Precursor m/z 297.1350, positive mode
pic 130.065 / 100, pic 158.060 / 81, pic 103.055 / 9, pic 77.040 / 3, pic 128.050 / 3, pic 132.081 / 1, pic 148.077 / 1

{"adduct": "[M+H]+", "formula": "C16H16N4O2", "precursor_ion": "C16H17N4O2+", "fragments": "158.060 C10H8NO+, 130.065 C9H8N+, 77.040 C6H5+", "smiles": "Cn1ccc2c(C(=O)NC(c3ncon3)C3CC3)cccc21", "instrument": "Bruker timsTOF Pro 2", "collision_energy": "40 eV", "ccs": "265.3"}
